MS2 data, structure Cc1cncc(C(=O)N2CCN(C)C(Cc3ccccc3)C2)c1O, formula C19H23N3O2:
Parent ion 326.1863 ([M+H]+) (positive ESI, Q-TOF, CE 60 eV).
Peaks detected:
strong (>30%): 136.040 [C7H6NO2+] 135.056 [C7H7N2O+] 91.055 [C7H7+] 92.050 [C6H6N+] 108.045 [C6H6NO+]
medium (5-30%): 80.050 [C5H6N+] 117.071 [C9H9+] 115.055 [C9H7+] 193.097 [C10H13N2O2+]
weak (<5%): 216.114 [C12H14N3O+] 148.112 [C10H14N+] 84.045 [C4H6NO+] 122.061 [C7H8NO+]
